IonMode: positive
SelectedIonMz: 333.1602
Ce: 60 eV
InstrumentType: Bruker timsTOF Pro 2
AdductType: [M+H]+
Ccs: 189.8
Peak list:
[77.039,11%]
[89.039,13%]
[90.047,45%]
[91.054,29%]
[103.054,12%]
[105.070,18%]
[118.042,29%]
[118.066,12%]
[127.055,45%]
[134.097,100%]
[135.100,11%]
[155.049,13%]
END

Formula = C21H20N2O2
Smiles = CN(C)C(=O)c1ccc(CNC(=O)c2cccc3ccccc23)cc1
Name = N-{[4-(dimethylcarbamoyl)phenyl]methyl}naphthalene-1-carboxamide
